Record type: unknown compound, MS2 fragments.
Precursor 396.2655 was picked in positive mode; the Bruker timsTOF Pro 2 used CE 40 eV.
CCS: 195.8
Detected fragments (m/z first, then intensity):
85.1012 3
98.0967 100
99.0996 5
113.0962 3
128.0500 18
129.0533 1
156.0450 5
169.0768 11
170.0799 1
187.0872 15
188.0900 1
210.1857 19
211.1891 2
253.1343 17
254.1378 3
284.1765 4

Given [M+H]+, one obtains M = 396.2655 - 1.0073 = 395.2582 Da.
For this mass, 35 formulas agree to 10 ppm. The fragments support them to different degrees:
C15H35FN7O2P +2.1 ppm, 76%
C24H33N3O2 +2.4 ppm, 94%
C17H30FN9O +6.3 ppm, 76%
C24H33N3O2 (+2.4 ppm, RDBE 10) gives the best fit to the product ions.
So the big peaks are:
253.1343 C16H17N2O+, loss of C8H17NO
210.1857 C13H24NO+, loss of C11H10N2O
187.0872 C11H11N2O+, loss of C13H23NO
128.0500 C9H6N+, loss of C15H28N2O2
98.0967 C6H12N+, loss of C18H22N2O2
In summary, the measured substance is CCC(CC)CC(=O)N1CCCC(N(C)C(=O)c2nccc3ccccc23)CC1, of composition C24H33N3O2.
